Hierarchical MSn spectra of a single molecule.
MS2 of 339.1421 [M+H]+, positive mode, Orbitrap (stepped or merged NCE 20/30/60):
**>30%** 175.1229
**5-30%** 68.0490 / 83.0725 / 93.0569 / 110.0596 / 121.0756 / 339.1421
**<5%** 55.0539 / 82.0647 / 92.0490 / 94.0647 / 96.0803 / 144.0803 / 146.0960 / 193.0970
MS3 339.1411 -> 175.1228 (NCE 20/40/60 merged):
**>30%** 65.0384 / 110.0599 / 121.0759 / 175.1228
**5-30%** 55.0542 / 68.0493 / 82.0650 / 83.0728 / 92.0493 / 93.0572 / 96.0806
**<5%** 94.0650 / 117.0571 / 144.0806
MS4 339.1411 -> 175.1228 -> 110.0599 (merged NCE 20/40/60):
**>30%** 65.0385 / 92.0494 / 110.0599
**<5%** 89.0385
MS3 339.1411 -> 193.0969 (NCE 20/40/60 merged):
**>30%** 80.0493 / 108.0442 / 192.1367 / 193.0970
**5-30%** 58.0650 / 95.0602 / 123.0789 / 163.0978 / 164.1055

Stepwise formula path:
C16H18F3N4O+ -(C5H3F3N2O)-> C11H15N2+
{"formula": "C16H17F3N4O", "smiles": "FC(F)(F)c1ccnc(OC2CCN(Cc3ccccn3)CC2)n1"}
